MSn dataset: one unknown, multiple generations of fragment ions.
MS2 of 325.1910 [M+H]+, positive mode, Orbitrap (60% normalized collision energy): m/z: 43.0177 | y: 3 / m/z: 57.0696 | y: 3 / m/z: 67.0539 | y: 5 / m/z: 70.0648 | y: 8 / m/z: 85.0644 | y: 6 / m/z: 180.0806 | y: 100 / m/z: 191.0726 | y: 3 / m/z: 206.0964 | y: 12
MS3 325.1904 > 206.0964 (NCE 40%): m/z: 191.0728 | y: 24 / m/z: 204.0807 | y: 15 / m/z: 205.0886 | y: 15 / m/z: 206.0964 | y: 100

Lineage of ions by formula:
C20H25N2O2+ -(C5H13NO2)-> C15H12N+
Q: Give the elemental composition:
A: C20H24N2O2
Q: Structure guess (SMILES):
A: OC(CNCC1CCCO1)Cn1c2ccccc2c2ccccc21
